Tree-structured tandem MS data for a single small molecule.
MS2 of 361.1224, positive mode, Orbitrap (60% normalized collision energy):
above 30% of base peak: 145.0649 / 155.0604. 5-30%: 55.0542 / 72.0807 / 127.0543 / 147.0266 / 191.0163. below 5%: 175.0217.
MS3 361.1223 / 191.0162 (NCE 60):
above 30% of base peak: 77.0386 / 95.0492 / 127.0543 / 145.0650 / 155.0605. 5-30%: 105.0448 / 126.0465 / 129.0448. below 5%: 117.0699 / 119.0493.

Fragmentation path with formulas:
C18H21N2O4S+, minus C8H14N2O2 gives C10H7O2S+
{"adduct": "[M+H-H2O]+", "formula": "C18H22N2O5S", "smiles": "c1cccc2cc(S(=O)(=O)NCCC(=O)NCC(C)(C)C(=O)O)ccc12"}
